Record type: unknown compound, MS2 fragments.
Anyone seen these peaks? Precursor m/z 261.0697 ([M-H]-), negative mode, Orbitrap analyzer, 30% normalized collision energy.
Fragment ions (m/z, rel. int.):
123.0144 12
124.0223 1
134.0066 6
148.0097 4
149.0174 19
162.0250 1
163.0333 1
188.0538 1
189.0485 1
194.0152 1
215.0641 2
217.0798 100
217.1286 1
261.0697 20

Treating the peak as [M-H]- leaves a neutral of 261.0697 + 1.0073 = 262.0770 Da.
Within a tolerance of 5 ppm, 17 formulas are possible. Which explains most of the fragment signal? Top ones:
C12H16ClFO3 -0.9 ppm, 83%
C8H15ClN6S +0.9 ppm, 29%
C13H14N2O2S -2.4 ppm, 100%
C7H13F3N2O5 -2.6 ppm, 91%
Most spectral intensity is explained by C13H14N2O2S; it sits at -2.4 ppm with RDBE 8.
Reading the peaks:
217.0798 C12H13N2S-, loss of carbon dioxide (CO2)
149.0174 C7H5N2S-, loss of C6H8O2
148.0097 C7H4N2S-, loss of C6H9O2
134.0066 C7H4NS-, loss of C6H9NO2
Solution: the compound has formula C13H14N2O2S and SMILES O=C(O)C1CCN(c2nc3ccccc3s2)CC1.
